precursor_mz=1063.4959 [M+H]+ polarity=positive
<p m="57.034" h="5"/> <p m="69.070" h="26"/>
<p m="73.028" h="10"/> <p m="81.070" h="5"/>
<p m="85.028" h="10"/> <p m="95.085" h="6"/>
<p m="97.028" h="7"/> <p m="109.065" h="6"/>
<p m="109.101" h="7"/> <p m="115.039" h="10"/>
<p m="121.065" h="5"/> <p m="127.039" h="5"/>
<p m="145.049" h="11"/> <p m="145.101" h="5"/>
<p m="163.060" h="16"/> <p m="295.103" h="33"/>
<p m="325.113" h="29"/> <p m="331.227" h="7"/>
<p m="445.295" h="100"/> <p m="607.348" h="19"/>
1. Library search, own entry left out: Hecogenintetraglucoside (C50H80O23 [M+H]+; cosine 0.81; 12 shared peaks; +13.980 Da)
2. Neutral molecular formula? C50H78O24
3. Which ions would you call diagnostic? 69.070 = prenyl cation
4. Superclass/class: Lipids and lipid-like molecules > Steroids and steroid derivatives > Steroidal glycosides
5. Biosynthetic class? Terpenoids > Steroids > Spirostane steroids
6. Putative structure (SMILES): CC1CCC2(OC1)OC1CC3C4CCC5CC(OC6OC(CO)C(OC7OC(CO)C(O)C(OC8OCC(O)C(O)C8O)C7OC7OC(CO)C(O)C(O)C7O)C(O)C6O)C(O)CC5(C)C4=CC(=O)C3(C)C1C2C
7. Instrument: Orbitrap ID-X, MSn scans merged into one pseudo-MS2
8. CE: stepped or merged NCE 15/20/40/60
